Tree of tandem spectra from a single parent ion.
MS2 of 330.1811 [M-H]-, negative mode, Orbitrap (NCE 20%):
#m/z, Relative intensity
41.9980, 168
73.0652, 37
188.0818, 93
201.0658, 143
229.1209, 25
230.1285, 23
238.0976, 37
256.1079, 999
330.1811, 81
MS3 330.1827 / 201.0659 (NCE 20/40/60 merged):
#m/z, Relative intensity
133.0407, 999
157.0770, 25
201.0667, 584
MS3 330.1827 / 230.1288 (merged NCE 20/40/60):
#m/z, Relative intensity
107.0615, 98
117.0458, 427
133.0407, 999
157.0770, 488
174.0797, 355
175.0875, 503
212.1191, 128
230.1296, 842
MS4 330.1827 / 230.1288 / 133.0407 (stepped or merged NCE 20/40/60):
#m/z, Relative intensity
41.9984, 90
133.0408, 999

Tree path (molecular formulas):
C18H24N3O3-, minus C7H15NO gives C11H9N2O2-
C18H24N3O3-, minus C5H8O2 gives C13H16N3O-, minus C6H11N gives C7H5N2O-
Q: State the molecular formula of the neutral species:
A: C18H25N3O3
Q: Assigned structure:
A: CC(C)(C)OC(=O)N1CC(Nc2ccccc2NC(=O)C2CC2)C1
